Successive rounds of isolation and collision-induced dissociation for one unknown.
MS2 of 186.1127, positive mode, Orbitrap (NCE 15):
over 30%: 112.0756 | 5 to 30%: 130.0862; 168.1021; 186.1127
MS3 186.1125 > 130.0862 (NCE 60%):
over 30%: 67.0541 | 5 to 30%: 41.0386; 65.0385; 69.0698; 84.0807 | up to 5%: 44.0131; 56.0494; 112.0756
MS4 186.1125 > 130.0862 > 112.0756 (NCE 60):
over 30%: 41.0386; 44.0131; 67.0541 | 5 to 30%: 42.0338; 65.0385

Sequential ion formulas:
C9H16NO3+ -(C3H4O)-> C6H12NO2+ -(H2O)-> C6H10NO+
Question: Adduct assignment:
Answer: [M+H]+
Question: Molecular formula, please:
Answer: C9H15NO3
Question: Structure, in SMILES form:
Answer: CCC(=O)NC1CCC(C(=O)O)C1
